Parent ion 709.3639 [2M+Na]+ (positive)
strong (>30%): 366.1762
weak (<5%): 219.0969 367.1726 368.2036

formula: C17H24F3N3O
fragments: 366.1762 C17H24F3N3NaO+
smiles: FC(F)(F)C1CCCCC1C(=O)N1CCCC1Cn1cc(C)cn1
instrument: Bruker timsTOF Pro 2
collision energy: stepped 20/40/60 eV
ccs: 247.4
